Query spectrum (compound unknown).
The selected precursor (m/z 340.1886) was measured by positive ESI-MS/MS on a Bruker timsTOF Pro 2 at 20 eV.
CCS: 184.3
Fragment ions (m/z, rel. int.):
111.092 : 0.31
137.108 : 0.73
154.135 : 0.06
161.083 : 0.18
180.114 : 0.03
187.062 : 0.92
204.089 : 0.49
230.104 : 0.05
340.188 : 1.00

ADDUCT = [M+H]+
FORMULA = C17H21N7O
SMILES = c1cnn(-c2ccc(NC(=O)NC(C)c3c(C)nn(C)c3C)cn2)c1
NAME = 1-[6-(1H-pyrazol-1-yl)pyridin-3-yl]-3-[1-(1,3,5-trimethyl-1H-pyrazol-4-yl)ethyl]urea
